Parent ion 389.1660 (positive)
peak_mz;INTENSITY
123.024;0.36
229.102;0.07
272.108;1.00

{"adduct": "[M+H]+", "neutral_mass": "388.1587", "formula": "C24H21FN2O2", "smiles": "COc1ccc(C(CNC(=O)c2ccccc2F)c2c[nH]c3ccccc23)cc1", "name": "2-fluoro-N-[2-(1H-indol-3-yl)-2-(4-methoxyphenyl)ethyl]benzamide", "instrument": "Orbitrap ID-X", "collision_energy": "NCE 20"}
